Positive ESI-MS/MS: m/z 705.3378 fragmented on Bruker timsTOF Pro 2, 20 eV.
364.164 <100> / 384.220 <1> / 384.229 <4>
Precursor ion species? [2M+Na]+. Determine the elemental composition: C19H23N3O3. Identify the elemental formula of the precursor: C38H46N6NaO6+.
